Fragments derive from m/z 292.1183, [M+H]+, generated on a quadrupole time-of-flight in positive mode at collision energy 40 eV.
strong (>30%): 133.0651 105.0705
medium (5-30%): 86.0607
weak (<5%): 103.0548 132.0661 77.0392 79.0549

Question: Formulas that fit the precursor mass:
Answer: C15H17NO5 (+1.2 ppm), C10H18ClN5O3 (+4.1 ppm), C10H17F4NO4 (+5.7 ppm), C14H18N3O2P (-9.1 ppm); 27 CHNOPSFCl formulas within 10 ppm
Question: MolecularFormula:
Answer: C15H17NO5
Question: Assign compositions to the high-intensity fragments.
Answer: 133.0651 C9H9O+, 132.0661 C5H10NO3+, 105.0705 C8H9+, 103.0548 C8H7+, 86.0607 C4H8NO+
Question: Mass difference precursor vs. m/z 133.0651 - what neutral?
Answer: C6H9NO4
Question: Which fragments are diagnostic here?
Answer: 77.0392 = phenyl
Question: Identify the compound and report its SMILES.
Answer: O=C(O)C1COCCN1C(=O)C1CCOc2ccccc21
